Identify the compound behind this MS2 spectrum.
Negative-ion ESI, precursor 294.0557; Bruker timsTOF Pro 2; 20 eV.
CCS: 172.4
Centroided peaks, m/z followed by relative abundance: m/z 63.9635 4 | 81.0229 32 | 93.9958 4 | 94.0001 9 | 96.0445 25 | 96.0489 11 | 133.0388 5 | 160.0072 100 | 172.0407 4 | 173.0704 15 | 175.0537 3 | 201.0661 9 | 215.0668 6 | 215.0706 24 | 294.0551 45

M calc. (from [M-H]-): 294.0557 + 1.0073 = 295.0630 Da
Entry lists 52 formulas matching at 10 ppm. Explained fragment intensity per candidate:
C12H13N3O4S +1.0 ppm, 100%
C9H14FN3O5S -2.9 ppm, 100%
C7H13F4N3O3S +5.4 ppm, 100%
Equal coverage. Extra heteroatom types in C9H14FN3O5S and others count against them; C12H13N3O4S stands (+1.0 ppm, RDBE 8).
Going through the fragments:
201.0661 C11H9N2O2-, loss of CH3NO2S
175.0537 C6H11N2O2S-, loss of C6HNO2
173.0704 C10H9N2O-, loss of C2H3NO3S
160.0072 C5H6NO3S-, loss of C7H6N2O
133.0388 C7H5N2O-, loss of C5H7NO3S
96.0445 C5H6NO-, loss of C7H6N2O3S
93.9958 CH4NO2S-, loss of C11H8N2O2
81.0229 C4H3NO-, loss of C8H9N2O3S
63.9635 O2S-, loss of C12H12N3O2
Substructure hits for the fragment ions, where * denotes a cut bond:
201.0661 *c1ccc(C(=O)NCc2ccccn2)o1
160.0072 *c1ccc(S(=O)(=O)NC)o1
133.0388 *C(=O)NCc1ccccn1
93.9958 *S(=O)(=O)NC
Assigned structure CNS(=O)(=O)c1ccc(C(=O)NCc2ccccn2)o1; molecular formula C12H13N3O4S.
